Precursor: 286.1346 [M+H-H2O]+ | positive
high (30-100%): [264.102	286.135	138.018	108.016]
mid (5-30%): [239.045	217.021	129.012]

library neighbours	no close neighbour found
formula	C19H17N3O
instrument	Orbitrap ID-X
collision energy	30% (normalized)
